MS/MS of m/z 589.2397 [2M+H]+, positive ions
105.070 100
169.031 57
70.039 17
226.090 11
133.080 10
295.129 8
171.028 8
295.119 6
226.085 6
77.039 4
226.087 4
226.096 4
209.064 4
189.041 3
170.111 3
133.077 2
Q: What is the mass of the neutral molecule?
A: 294.1150
Q: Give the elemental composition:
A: C13H18N4O2S
Q: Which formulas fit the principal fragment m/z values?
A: 169.031 C8H9O2S+; 105.070 C8H9+; 70.039 C2H4N3+
Q: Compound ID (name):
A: 2,4-dimethyl-N-[1-(1H-1,2,4-triazol-1-yl)propan-2-yl]benzene-1-sulfonamide
Q: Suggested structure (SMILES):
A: Cc1ccc(S(=O)(=O)NC(C)Cn2cncn2)c(C)c1
Q: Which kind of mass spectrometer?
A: Bruker timsTOF Pro 2
Q: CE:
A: 60 eV
Q: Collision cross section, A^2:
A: 229.8
